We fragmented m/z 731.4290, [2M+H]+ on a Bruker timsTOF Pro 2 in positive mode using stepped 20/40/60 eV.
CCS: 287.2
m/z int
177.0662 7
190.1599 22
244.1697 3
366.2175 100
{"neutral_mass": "365.2103", "formula": "C22H27N3O2", "smiles": "CCc1ccc(C2CCCN(C(=O)CCNC(=O)c3ccncc3)C2)cc1", "name": "N-{3-[3-(4-ethylphenyl)piperidin-1-yl]-3-oxopropyl}pyridine-4-carboxamide"}
